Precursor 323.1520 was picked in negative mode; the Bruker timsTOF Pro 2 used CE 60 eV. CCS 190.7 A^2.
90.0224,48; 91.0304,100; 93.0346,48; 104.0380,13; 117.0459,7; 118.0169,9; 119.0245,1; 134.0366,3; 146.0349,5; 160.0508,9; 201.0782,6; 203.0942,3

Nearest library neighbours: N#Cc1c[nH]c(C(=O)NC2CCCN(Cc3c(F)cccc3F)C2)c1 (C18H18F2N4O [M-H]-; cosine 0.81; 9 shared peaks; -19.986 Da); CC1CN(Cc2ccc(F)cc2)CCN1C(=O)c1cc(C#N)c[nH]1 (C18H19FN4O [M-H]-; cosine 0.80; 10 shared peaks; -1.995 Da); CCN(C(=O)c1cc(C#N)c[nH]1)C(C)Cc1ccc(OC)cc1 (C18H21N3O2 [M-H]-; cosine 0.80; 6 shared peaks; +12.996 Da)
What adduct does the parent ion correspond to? [M-H]-
Formula: C18H20N4O2
Main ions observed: 93.0346 C6H5O-, 91.0304 C5H3N2-, 90.0224 C5H2N2-
What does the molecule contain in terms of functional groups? amide, tertiary amine, nitrile, benzene ring, piperazine
Molecular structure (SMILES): N#Cc1c[nH]c(C(=O)N2CCN(CCOc3ccccc3)CC2)c1
Name: 5-[4-(2-phenoxyethyl)piperazine-1-carbonyl]-1H-pyrrole-3-carbonitrile
